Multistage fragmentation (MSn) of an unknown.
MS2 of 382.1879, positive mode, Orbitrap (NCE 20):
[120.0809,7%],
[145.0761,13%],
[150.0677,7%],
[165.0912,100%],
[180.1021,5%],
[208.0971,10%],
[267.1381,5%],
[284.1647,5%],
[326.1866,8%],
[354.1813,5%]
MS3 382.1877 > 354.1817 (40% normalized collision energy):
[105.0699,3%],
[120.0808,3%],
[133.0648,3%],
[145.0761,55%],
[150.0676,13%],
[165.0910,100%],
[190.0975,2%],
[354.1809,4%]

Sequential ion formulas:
C20H24N5O3+ -(N2)-> C20H24N3O3+
ADDUCT	[M+H]+
FORMULA	C20H23N5O3
SMILES	O(C)c1cc(CCNC(=O)C(Cc2ccccc2)n2cnnn2)ccc1OC
